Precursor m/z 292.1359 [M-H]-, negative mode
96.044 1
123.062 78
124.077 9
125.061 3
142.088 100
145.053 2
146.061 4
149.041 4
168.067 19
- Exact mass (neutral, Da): 293.1427
- Possible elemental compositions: C9H20FN7OS (-0.8 ppm), C16H20FNO3 (+1.6 ppm), C14H22F3NS (+2.3 ppm), C11H23N3O4S (+7.7 ppm); 19 CHNOPSFCl formulas within 10 ppm
- What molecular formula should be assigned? C16H20FNO3
- SMILES: Cc1ccc(F)c(CC(=O)NC2CCC(C(=O)O)CC2)c1
- MS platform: Bruker timsTOF Pro 2
- Energy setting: 40 eV
- CCS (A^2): 167.2
